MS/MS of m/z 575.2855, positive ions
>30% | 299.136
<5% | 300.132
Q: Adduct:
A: [2M+Na]+
Q: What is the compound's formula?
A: C15H20N2O3
Q: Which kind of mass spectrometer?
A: Bruker timsTOF Pro 2
Q: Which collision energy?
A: stepped 20/40/60 eV
Q: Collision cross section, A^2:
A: 229.6
